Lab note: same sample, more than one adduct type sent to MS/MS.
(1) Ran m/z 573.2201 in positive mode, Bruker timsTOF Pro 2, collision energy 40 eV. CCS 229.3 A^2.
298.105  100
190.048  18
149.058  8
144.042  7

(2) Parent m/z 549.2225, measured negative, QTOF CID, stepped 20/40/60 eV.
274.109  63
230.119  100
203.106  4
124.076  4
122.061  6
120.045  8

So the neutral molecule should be 275.1154 from 573.2201 as [2M+Na]+, 275.1149 from 549.2225 as [2M-H]-.
FORMULA: C15H17NO4
FRAGMENTS: from the [2M-H]- precursor, 274.109 C15H16NO4-, 230.119 C14H16NO2-, 203.106 C13H15O2-, 122.061 C7H8NO-, 120.045 C7H6NO-
SMILES: O=C(O)C1c2ccoc2CCN1C(=O)C1CC2CC2C1
